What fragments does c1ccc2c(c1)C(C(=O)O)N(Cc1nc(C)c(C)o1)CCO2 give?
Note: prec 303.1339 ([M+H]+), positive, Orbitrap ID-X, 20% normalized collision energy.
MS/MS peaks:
strong (>30%): 110.0597 257.1285
medium (5-30%): 148.0754 194.0810 206.0811 303.1340
